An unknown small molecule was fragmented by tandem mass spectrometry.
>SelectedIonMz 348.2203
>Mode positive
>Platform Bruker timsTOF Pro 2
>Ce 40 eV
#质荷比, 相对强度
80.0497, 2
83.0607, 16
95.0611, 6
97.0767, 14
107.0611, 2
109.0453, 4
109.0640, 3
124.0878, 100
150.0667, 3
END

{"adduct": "[M+H]+", "formula": "C18H26FN5O", "smiles": "CN(C)C(CNC(=O)NCCCc1cccc(F)c1)c1cnn(C)c1"}
